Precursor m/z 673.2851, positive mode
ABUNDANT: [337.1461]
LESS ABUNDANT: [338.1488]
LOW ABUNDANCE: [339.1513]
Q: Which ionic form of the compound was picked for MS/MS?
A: [2M+H]+
Q: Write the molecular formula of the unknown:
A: C19H17FN4O
Q: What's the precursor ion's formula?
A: C38H35F2N8O2+
Q: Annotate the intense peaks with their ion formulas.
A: 337.1461 C19H18FN4O+
Q: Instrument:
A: Bruker timsTOF Pro 2
Q: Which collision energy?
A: 20/40/60 eV combined
Q: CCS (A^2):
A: 261.7
